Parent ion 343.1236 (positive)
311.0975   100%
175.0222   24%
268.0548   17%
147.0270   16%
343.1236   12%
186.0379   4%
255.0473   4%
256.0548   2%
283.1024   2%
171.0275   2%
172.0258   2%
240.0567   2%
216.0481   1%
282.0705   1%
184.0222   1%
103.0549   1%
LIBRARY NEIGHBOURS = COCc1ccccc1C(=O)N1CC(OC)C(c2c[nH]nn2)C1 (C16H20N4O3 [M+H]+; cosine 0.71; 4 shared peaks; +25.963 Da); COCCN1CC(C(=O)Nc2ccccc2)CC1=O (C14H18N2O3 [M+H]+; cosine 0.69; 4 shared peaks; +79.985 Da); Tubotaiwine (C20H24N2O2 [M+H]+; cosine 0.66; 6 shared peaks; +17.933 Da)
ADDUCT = [M+H]+
CANDIDATE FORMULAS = C13H21ClF2N2O4 (+1.6 ppm), C11H17F3N4O5 (+3.6 ppm), C17H18N4O2S (+3.7 ppm); 75 CHNOPSFCl formulas within 10 ppm
FORMULA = C17H18N4O2S
PRECURSOR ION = C17H19N4O2S+
RDBE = 11
GROUPS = amide, methoxy, benzene ring, thiophene
SMILES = COCc1c(C(=O)N2CCn3c(C)nnc3C2)sc2ccccc12
NAME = 7-[3-(methoxymethyl)-1-benzothiophene-2-carbonyl]-3-methyl-5H,6H,7H,8H-[1,2,4]triazolo[4,3-a]pyrazine
INSTRUMENT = Bruker timsTOF Pro 2
COLLISION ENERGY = 20/40/60 eV combined
